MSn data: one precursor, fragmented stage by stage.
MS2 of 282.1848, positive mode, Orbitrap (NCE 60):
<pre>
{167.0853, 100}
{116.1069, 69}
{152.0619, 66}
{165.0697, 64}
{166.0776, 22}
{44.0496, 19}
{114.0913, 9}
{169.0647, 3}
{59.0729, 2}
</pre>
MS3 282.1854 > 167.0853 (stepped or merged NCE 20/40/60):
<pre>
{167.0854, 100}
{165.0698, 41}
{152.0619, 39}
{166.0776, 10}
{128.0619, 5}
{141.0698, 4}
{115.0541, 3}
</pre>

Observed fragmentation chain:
C19H24NO+ -(C6H13NO)-> C13H11+
- Which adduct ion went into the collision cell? [M+H]+
- What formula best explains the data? C19H23NO
- SMILES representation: CN1CCC(OC(c2ccccc2)c2ccccc2)CC1
- Chemical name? diphenylpyraline
